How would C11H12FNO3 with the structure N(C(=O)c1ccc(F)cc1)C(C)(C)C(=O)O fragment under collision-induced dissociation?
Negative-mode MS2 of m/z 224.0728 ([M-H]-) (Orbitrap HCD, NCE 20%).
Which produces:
* mz=95.0298 i=12 id=C6H4F-
* mz=138.0356 i=2 id=C7H5FNO-
* mz=180.0823 i=38 id=C10H11FNO-
* mz=224.0721 i=100 id=C11H11FNO3-
